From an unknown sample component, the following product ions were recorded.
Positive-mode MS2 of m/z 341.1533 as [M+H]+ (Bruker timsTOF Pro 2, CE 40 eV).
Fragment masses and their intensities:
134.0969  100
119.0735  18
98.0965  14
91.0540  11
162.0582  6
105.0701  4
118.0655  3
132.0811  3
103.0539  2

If [M+H]+ is correct, the neutral compound is 341.1533 - 1.0073 = 340.1460 Da.
formula_candidates=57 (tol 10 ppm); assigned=C16H24N2O4S; error=+1.0 ppm; rdbe=6
The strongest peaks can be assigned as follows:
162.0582 C6H12NO2S+, loss of C10H13NO2
134.0969 C9H12N+, loss of C7H13NO4S
119.0735 C8H9N+, loss of C8H16NO4S
118.0655 C8H8N+, loss of C8H17NO4S
105.0701 C8H9+, loss of C8H16N2O4S
98.0965 C6H12N+, loss of C10H13NO4S
91.0540 C7H7+, loss of C9H18N2O4S; benzyl/tropylium
Fragment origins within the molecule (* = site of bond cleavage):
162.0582 *S(=O)(=O)N1CCCCCC1
134.0969 *C(Cc1ccccc1)N(*)C
105.0701 *C(*)Cc1ccccc1
98.0965 *N1CCCCCC1
Confirmed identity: 2-[(azepane-1-sulfonyl)(methyl)amino]-3-phenylpropanoic acid, C16H24N2O4S, OC(=O)C(Cc1ccccc1)N(C)S(=O)(=O)N1CCCCCC1
